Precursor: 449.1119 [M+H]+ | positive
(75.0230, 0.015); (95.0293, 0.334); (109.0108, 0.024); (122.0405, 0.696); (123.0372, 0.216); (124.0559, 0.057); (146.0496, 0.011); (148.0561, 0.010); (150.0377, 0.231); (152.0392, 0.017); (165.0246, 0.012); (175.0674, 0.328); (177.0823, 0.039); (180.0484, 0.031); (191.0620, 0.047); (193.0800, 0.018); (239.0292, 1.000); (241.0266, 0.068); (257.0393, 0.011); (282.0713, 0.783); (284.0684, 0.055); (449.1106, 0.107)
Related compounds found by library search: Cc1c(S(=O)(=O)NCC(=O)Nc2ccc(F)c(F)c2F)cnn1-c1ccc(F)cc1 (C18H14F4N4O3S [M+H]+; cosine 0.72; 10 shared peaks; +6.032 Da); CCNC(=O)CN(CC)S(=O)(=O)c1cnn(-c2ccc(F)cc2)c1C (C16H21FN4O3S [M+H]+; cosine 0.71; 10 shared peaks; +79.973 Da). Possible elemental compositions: C14H27Cl2N4O6P (+0.2 ppm), C20H21FN4O3S2 (+1.6 ppm), C19H20F4N2O4S (-7.5 ppm), C21H11F3N8O (+8.6 ppm), C18H18F5N4O2P (-9.2 ppm); 334 CHNOPSFCl formulas within 10 ppm. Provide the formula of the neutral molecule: C20H21FN4O3S2. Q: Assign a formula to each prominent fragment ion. 177.0823 C10H10FN2+; 175.0674 C10H8FN2+; 150.0377 C8H8NS+; 95.0293 C6H4F+. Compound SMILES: CSc1ccccc1NC(=O)CN(C)S(=O)(=O)c1cnn(-c2ccc(F)cc2)c1C. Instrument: Bruker timsTOF Pro 2. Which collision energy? stepped 20/40/60 eV. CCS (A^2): 198.5.
